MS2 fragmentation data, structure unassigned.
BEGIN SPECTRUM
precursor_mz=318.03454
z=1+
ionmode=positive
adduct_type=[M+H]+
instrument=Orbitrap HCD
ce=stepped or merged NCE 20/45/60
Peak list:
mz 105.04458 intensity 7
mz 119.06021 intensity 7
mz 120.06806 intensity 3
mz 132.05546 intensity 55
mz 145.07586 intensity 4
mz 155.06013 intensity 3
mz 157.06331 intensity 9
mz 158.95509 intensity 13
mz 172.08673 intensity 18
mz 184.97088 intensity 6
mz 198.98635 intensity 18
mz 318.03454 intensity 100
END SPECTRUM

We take [M+H]+, so the intact neutral weighs 318.03454 - 1.0073 = 317.0273 Da.
Elemental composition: C13H12BrN5, -1.1 ppm, RDBE 10.
The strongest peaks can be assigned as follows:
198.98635 C7H8BrN2+, loss of C6H5N3
184.97088 C6H6BrN2+, loss of C7H7N3
172.08673 C10H10N3+, loss of C3H3BrN2
158.95509 C4H4BrN2+, loss of C9H9N3
157.06331 C9H7N3+, loss of C4H6BrN2
145.07586 C9H9N2+, loss of C4H4BrN3
132.05546 C7H6N3+, loss of C6H7BrN2
119.06021 C7H7N2+, loss of C6H6BrN3
105.04458 C6H5N2+, loss of C7H8BrN3
Everything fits N#Cc1cc(N2CC(Cn3cc(Br)cn3)C2)ccn1, a C13H12BrN5 molecule.
